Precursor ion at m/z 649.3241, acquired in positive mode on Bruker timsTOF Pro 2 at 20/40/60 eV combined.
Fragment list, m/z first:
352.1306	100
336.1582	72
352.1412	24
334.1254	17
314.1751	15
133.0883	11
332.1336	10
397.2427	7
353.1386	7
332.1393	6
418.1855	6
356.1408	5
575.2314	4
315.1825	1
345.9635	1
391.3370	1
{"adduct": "[2M+Na]+", "formula": "C19H23NO3", "precursor_ion": "C38H46N2NaO6+", "smiles": "c1ccc(C)cc1OCCC(=O)NCCOc1ccc(C)cc1"}
